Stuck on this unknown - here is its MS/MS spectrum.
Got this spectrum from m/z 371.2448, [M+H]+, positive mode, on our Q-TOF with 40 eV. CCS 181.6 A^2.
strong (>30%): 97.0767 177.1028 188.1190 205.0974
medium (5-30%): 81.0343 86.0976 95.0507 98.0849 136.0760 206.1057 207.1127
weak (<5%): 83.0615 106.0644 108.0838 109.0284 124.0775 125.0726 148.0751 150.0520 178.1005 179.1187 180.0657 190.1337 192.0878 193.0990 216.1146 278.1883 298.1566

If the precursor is [M+H]+, then M = 371.2448 - 1.0073 = 370.2375 Da.
We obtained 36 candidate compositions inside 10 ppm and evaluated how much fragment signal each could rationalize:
C14H30N10S -0.1 ppm, 94%
C21H30N4O2 +1.7 ppm, 98%
C14H27FN10O +5.9 ppm, 98%
Candidate C21H30N4O2 preferred (+1.7 ppm, RDBE 9); candidates such as C14H27FN10O achieve the same coverage only with more heteroatom kinds.
Peak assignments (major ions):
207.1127 C11H15N2O2+, loss of C10H16N2
205.0974 C11H13N2O2+, loss of C10H18N2
188.1190 C11H14N3+, loss of C10H17NO2
177.1028 C10H13N2O+, loss of C11H18N2O
98.0849 C5H10N2+, loss of C16H21N2O2
97.0767 C5H9N2+, loss of C16H22N2O2
81.0343 C5H5O+, loss of C16H26N4O
Portions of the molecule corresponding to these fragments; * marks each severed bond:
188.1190 *N1CCN(CCc2ccncc2)CC1
98.0849 *CN1CCN(*)CC1
97.0767 *CN1CCN(*)CC1
81.0343 *Cc1ccc(*)o1
The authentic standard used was diethyl[(5-{4-[2-(pyridin-4-yl)ethyl]piperazine-1-carbonyl}furan-2-yl)methyl]amine, C21H30N4O2, SMILES CCN(CC)Cc1ccc(C(=O)N2CCN(CCc3ccncc3)CC2)o1.
